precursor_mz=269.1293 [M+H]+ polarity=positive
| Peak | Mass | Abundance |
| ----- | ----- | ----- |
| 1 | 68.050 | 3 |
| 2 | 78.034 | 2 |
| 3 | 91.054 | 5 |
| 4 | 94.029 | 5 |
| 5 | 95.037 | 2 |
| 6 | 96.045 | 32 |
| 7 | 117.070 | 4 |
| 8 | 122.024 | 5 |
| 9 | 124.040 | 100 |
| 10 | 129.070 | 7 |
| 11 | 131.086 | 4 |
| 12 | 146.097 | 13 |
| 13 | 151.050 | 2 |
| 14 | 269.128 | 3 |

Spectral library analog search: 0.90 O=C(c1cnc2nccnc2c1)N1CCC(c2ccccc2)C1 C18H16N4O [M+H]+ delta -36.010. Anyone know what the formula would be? C16H16N2O2. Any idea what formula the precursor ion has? C16H17N2O2+. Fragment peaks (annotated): 146.097 C10H12N+; 129.070 C10H9+; 124.040 C6H6NO2+; 96.045 C5H6NO+; 91.054 C7H7+. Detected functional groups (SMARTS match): amide, benzene ring, pyridine, pyrrolidine. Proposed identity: 5-(3-phenylpyrrolidine-1-carbonyl)pyridin-3-ol. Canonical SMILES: O=C(c1cncc(O)c1)N1CCC(c2ccccc2)C1. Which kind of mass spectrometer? Bruker timsTOF Pro 2. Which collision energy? 40 eV. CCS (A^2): 166.2.
